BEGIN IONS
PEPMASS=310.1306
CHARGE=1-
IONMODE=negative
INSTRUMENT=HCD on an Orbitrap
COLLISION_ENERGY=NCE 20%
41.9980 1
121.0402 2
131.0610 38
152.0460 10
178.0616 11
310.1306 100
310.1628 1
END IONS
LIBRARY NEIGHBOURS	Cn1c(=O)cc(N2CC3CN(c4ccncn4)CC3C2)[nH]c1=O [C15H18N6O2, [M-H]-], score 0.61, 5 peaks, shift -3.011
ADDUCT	[M-H]-
FORMULA	C16H17N5O2
PRECURSOR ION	C16H16N5O2-
FRAGMENTS	178.0616 C8H8N3O2-, 152.0460 C6H6N3O2-, 131.0610 C8H7N2-
SMILES	Cc1nc2ccccc2n1C1CN(c2cc(=O)n(C)c(=O)[nH]2)C1
